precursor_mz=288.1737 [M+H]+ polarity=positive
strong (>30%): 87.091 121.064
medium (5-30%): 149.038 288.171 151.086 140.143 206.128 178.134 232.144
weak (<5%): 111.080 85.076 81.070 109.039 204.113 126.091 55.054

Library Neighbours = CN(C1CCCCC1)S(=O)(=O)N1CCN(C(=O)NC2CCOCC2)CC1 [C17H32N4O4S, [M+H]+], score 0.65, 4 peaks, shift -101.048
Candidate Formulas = C13H25N3O2S (-1.1 ppm), C11H19F2N7 (-2.0 ppm), C15H26ClNO2 (+4.2 ppm), C14H26NO3P (+4.9 ppm); 7 CHNOPSFCl formulas within 5 ppm
Formula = C13H25N3O2S
Precursor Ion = C13H26N3O2S+
Fragments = 149.038 C4H9N2O2S+, 140.143 C9H18N+, 87.091 C4H11N2+, 85.076 C4H9N2+, 81.070 C6H9+
Smiles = C1CCCC(C2CCC2)N1S(=O)(=O)N1CCNCC1
Instrument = Orbitrap ID-X
Collision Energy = NCE 30
